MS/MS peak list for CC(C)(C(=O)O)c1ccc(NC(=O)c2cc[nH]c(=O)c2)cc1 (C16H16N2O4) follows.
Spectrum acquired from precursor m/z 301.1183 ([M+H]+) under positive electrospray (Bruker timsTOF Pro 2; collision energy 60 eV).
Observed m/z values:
abundant: 94.0291 [C5H4NO+] 95.0369 [C5H5NO+] 106.0654 107.0496
less abundant: 66.0343 [C4H4N+] 77.0264 [C5H3N+] 78.0341 [C5H4N+] 115.0546 [C9H7+] 118.0658 [C8H8N+] 119.0732 [C8H9N+] 122.0238 [C6H4NO2+] 134.0967 [C9H12N+]
